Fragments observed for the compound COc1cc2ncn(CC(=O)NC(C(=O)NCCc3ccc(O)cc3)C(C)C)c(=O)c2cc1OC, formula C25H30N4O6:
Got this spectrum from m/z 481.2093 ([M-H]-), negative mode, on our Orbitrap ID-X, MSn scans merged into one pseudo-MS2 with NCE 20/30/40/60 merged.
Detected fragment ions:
(41.998, 56)  (98.012, 12)  (133.016, 3)
(141.066, 100)  (147.019, 18)  (162.019, 5)
(175.014, 12)  (189.030, 9)  (190.038, 17)
(204.053, 12)  (205.061, 9)  (219.077, 4)
(261.123, 14)  (481.208, 7)
